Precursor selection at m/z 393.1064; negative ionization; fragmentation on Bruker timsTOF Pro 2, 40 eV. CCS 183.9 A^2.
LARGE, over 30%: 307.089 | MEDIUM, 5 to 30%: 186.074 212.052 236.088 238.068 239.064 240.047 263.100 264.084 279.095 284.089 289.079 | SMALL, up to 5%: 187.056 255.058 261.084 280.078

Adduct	[M+HCOO]-
Neutral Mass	348.1086
Precursor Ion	C19H16F3N2O4-
Fragments	307.089 C18H12FN2O2-; 289.079 C15H11F2N2O2-; 263.100 C14H13F2N2O-
Formula	C18H15F3N2O2
Rdbe	11
Groups	amide, benzene ring, pyrrolidine, aryl fluoride
Smiles	NC(=O)C1CC(F)CN1C(=O)c1ccc(-c2ccc(F)cc2)cc1F
Name	(2S,4R)-1-{3,4'-difluoro-[1,1'-biphenyl]-4-carbonyl}-4-fluoropyrrolidine-2-carboxamide
